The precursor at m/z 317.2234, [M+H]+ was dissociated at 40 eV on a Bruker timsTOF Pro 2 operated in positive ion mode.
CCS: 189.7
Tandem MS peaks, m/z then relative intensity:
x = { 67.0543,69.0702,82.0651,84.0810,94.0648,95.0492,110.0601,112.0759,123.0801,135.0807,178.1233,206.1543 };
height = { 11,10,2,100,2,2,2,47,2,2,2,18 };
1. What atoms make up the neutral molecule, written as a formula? C19H28N2O2
2. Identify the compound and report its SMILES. Cc1ccc(OC2CCN(C(=O)C3CCC(N)C3)CC2)cc1C
